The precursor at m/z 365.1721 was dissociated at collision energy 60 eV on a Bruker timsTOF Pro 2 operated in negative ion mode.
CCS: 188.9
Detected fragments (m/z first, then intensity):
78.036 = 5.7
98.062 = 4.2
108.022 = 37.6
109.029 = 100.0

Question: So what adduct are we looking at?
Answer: [M+HCOO]-
Question: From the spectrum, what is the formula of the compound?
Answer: C17H24N2O4
Question: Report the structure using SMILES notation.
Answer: CC1(O)CCCN(C(=O)NCCC2COc3ccccc3O2)C1
Question: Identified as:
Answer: N-[2-(2,3-dihydro-1,4-benzodioxin-2-yl)ethyl]-3-hydroxy-3-methylpiperidine-1-carboxamide
